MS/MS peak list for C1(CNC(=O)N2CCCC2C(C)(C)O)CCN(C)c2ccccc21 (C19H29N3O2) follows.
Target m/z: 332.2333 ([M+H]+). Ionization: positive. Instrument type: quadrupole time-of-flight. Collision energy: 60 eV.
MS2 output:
S (>30%): 84.081 [C5H10N+] 97.089 [C6H11N+] 112.112 [C7H14N+] 118.065 [C8H8N+] 120.081 [C8H10N+] 130.066 [C9H8N+] 131.073 [C9H9N+] 132.081 [C9H10N+] 144.081 [C10H10N+] 145.089 [C10H11N+] 160.113 [C11H14N+]
M (5-30%): 117.058 [C8H7N+]
